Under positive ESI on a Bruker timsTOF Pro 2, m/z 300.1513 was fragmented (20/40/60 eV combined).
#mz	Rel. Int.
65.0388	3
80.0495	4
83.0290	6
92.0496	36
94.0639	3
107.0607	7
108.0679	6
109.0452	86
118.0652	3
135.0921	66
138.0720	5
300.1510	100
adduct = [M+H]+
formula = C17H18FN3O
smiles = c1ccnc(CNC2CCN(Cc3ccc(F)cc3)C2=O)c1
